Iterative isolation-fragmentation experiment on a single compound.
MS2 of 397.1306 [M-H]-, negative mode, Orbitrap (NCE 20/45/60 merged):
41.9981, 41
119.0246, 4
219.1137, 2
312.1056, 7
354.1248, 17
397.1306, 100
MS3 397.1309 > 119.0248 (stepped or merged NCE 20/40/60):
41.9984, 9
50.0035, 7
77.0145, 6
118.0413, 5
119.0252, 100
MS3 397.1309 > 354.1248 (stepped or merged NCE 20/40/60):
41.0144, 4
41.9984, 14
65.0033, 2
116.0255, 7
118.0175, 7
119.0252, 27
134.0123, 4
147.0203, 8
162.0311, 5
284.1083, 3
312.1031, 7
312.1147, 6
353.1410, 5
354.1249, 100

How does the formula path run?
C23H17N4O3- -(CHNO)-> C22H16N3O2-
- Formula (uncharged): C23H18N4O3
- Putative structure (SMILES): c1nc2[nH]c(=O)[nH]c(=O)c2cc1C(=O)N1Cc2ccccc2C(c2ccccc2)C1
